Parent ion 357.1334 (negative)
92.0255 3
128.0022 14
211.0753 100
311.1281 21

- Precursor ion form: [M+HCOO]-
- Theoretical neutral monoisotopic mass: 312.1353
- Which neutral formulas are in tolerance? C14H21ClN4O2 (-0.3 ppm), C9H18F2N6O4 (-1.8 ppm), C10H22FN4O4P (-3.4 ppm), C13H25ClO6 (+3.9 ppm), C11H22ClFN4O3 (-4.0 ppm); 19 CHNOPSFCl formulas within 5 ppm
- Best-fit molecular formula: C14H21ClN4O2
- Identify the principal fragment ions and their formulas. 311.1281 C14H20ClN4O2-; 211.0753 C9H12ClN4-; 128.0022 C4H3ClN3-
- Structure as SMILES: CC(C)(C)OC(=O)N1CCC(Nc2cc(Cl)ncn2)CC1
- Which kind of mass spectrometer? Orbitrap ID-X, MSn scans merged into one pseudo-MS2
- Collision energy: NCE 15/20/40/60 merged
